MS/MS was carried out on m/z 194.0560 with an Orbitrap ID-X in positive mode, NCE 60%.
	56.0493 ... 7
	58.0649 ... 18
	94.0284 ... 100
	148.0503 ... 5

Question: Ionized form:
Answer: [M+H]+
Question: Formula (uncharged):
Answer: C8H7N3O3
Question: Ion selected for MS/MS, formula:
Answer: C8H8N3O3+
Question: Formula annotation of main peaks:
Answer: 148.0503 C7H6N3O+
